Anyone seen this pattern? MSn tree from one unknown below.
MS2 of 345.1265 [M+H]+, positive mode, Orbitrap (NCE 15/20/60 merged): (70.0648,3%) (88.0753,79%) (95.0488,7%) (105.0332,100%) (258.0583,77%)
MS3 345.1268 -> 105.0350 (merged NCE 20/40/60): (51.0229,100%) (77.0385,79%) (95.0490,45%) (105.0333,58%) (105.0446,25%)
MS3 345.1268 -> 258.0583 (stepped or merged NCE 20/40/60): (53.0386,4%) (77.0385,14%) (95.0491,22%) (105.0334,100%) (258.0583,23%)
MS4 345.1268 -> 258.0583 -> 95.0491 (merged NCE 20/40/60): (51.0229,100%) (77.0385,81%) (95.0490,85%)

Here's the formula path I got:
C18H21N2O3S+ -(C4H9NO)-> C14H12NO2S+
- Which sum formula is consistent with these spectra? C18H20N2O3S
- Write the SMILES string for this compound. Cc1sc(NC(=O)c2ccccc2)c(C(=O)N2CCOCC2)c1C
